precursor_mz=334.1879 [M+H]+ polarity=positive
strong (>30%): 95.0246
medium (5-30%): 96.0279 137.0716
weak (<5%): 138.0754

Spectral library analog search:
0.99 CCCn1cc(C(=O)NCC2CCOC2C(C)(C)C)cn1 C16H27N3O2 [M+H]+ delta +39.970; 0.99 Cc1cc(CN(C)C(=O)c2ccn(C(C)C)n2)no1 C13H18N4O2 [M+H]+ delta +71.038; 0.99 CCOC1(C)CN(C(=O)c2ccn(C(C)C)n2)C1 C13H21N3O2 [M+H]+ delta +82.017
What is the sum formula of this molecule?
C16H23N5O3
Does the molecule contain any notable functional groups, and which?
amide; morpholine; pyrazole
Proposed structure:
N1(C(=O)c2cnn(CCC)c2)CCOCC1c1nnc(C(C)C)o1
Instrument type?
Bruker timsTOF Pro 2
Energy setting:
60 eV
CCS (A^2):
183.3
